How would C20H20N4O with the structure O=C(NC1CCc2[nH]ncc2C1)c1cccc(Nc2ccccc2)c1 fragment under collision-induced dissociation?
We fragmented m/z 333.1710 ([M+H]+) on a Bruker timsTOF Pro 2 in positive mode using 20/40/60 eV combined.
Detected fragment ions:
strong (>30%): 121.0772 [C7H9N2+] 167.0739 [C12H9N+] 168.0815 [C12H10N+] 196.0769 [C13H10NO+] 333.1717 [C20H21N4O+]
medium (5-30%): 92.0508 [C6H6N+] 94.0662 [C6H8N+] 170.0977 [C12H12N+]
weak (<5%): 77.0397 [C6H5+] 80.0508 [C5H6N+] 81.0460 [C4H5N2+] 81.0583 [C5H7N+] 213.1032 [C13H13N2O+]
CCS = 182.1
